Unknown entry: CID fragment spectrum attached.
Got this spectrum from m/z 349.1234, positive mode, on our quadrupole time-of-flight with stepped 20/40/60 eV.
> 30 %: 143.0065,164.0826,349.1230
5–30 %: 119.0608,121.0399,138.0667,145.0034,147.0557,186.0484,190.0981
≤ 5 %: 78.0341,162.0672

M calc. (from [M+H]+): 349.1234 - 1.0073 = 348.1161 Da
Accurate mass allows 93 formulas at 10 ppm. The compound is C17H18ClFN4O (+2.3 ppm, 10 rings plus double bonds).
So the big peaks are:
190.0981 C10H12N3O+, loss of C7H7ClFN
164.0826 C8H10N3O+, loss of C9H9ClFN
143.0065 C7H5ClF+, loss of C10H14N4O
138.0667 C6H8N3O+, loss of C11H11ClFN
121.0399 C6H5N2O+, loss of C11H14ClFN2
Proposed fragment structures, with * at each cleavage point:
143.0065 *Cc1c(F)cccc1Cl
138.0667 *N(*)c1cc(C(N)=O)ccn1
121.0399 *c1cc(C(N)=O)ccn1
Annotation: NC(=O)c1ccnc(N2CCN(Cc3c(F)cccc3Cl)CC2)c1, C17H18ClFN4O
